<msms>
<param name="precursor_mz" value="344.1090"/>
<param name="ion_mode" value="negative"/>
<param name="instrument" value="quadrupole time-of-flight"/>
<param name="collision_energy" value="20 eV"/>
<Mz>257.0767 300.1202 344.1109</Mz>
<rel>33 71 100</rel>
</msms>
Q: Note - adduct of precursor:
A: [M-H]-
Q: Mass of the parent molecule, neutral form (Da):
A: 345.1159
Q: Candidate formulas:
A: C14H20FN3O4S (+1.2 ppm), C9H21ClFN7O2S (+3.7 ppm), C12H17F2N7OS (-6.0 ppm); 70 CHNOPSFCl formulas within 10 ppm
Q: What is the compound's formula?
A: C14H20FN3O4S
Q: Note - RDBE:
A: 6
Q: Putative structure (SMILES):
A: CN(C)S(=O)(=O)N1CCN(Cc2ccc(C(=O)O)cc2F)CC1
